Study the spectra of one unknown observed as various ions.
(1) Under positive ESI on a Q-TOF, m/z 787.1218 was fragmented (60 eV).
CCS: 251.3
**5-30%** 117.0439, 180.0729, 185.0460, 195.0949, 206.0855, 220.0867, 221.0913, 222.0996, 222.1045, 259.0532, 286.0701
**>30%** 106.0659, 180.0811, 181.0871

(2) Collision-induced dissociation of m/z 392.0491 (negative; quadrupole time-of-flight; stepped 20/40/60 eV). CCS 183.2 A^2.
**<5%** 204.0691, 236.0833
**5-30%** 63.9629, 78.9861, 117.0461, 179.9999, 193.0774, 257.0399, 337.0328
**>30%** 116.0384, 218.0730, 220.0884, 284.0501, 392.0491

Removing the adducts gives 393.0573 from 787.1218 as [2M+H]+, 393.0564 from 392.0491 as [M-H]-.
formula: C15H15N5O4S2
fragments: from the [2M+H]+ precursor, 106.0659 C7H8N+
smiles: CS(=O)(=O)Cc1ccccc1NS(=O)(=O)c1cccc(-n2cnnn2)c1
